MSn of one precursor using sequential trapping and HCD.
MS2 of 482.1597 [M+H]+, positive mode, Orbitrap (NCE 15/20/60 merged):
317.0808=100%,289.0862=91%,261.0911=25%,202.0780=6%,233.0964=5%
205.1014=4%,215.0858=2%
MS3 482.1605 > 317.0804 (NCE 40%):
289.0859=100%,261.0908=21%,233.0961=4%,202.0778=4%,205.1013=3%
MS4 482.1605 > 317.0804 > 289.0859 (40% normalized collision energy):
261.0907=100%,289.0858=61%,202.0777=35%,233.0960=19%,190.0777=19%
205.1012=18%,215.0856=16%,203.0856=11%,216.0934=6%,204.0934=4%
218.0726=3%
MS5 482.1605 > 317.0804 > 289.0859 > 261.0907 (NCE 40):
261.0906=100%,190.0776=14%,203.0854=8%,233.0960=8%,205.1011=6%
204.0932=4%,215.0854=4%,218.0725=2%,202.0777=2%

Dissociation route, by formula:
C29H24NO6+ -(C9H11NO2)-> C20H13O4+ -(CO)-> C19H13O3+ -(CO)-> C18H13O2+
1. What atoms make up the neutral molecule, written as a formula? C29H23NO6
2. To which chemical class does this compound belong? Organic acids and derivatives > Carboxylic acids and derivatives
3. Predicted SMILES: Cc1c(CC(=O)NC(Cc2ccccc2)C(=O)O)c(=O)oc2cc3occ(-c4ccccc4)c3cc12
4. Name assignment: EiM07-29223
